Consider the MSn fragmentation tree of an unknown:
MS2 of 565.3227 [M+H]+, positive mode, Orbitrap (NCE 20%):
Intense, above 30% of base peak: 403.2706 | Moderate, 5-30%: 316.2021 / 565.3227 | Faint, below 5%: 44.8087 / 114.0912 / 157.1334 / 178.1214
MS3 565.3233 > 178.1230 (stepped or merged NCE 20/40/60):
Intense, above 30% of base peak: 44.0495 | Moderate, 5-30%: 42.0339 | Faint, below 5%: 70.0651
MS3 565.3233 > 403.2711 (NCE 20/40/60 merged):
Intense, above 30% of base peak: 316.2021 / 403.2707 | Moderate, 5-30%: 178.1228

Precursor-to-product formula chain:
C28H45N4O8+ -(C17H29N3O7)-> C11H16NO+
C28H45N4O8+ -(C6H10O5)-> C22H35N4O3+
{"formula": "C28H44N4O8", "smiles": "Cc1cc(OCCCNCC(C)(C)C(N)=O)ccc1Cc1c(OC2OC(CO)C(O)C(O)C2O)n[nH]c1C(C)C", "name": "Mizagliflozin"}
